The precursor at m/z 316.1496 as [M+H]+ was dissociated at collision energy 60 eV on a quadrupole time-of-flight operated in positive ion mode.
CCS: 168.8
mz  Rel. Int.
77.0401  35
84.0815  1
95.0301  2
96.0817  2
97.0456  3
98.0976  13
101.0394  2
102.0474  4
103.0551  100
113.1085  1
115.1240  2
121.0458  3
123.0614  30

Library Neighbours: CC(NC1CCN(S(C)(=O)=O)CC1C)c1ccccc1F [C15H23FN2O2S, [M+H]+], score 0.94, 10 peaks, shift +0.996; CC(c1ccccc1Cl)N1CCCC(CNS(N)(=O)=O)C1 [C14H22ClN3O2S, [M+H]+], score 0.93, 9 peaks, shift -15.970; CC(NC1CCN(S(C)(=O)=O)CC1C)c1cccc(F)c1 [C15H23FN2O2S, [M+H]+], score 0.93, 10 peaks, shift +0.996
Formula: C14H22FN3O2S
Fragments: 123.0614 C8H8F+, 98.0976 C6H12N+, 97.0456 C6H6F+
Groups: tertiary amine, sulfonamide, benzene ring, piperidine, aryl fluoride
Name: N-({1-[1-(2-fluorophenyl)ethyl]piperidin-3-yl}methyl)aminosulfonamide
Smiles: C(C)(c1ccccc1F)N1CCCC(CNS(N)(=O)=O)C1
